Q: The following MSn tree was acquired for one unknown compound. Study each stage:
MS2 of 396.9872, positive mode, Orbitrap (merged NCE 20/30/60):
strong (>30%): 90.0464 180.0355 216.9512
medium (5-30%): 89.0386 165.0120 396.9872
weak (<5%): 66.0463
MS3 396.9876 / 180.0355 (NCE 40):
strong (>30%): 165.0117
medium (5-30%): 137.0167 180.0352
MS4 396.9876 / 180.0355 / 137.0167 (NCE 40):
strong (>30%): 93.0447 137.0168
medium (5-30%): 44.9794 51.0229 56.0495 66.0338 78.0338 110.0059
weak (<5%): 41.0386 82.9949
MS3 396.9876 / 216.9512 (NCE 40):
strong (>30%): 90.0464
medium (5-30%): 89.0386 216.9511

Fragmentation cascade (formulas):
C15H14IN2OS+, minus C7H6I gives C8H8N2OS+, minus C2H3O gives C6H5N2S+
C15H14IN2OS+, minus C8H8N2OS gives C7H6I+
Question: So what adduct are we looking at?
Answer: [M+H]+
Question: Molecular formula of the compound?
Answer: C15H13IN2OS
Question: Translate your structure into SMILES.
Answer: COc1ccc2nc(SCc3cccc(I)c3)[nH]c2c1
Question: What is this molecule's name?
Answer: 2-{[(3-IODOPHENYL)METHYL]SULFANYL}-5-METHOXY-1H-1,3-BENZODIAZOLE
